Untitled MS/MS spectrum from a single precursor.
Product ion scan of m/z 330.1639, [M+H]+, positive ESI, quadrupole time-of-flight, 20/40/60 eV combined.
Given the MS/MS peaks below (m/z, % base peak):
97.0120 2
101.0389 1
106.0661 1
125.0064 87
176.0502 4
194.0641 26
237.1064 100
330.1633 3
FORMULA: C18H23N3OS
GROUPS: amide; tertiary amine; pyridine; piperidine; thiophene
SMILES: Cc1ccc(C(=O)NC2CCN(CCc3ccncc3)CC2)s1
